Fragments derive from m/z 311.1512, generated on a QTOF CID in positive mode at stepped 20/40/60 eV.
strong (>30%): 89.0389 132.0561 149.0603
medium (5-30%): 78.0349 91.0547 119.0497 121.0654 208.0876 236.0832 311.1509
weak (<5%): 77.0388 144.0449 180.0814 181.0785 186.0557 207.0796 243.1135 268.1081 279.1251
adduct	[M+H]+
candidate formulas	C17H18N4O2 (+3.1 ppm), C12H24FN2O4P (-6.0 ppm), C13H24ClFN2O3 (-6.5 ppm); 32 CHNOPSFCl formulas within 10 ppm
formula	C17H18N4O2
fragments	279.1251 C16H15N4O+; 236.0832 C14H10N3O+; 149.0603 C9H9O2+; 132.0561 C7H6N3+; 121.0654 C8H9O+; 119.0497 C8H7O+; 91.0547 C7H7+; 89.0389 C7H5+
smiles	COCc1cccc(C(=O)N(C)Cc2nnc3ccccn23)c1
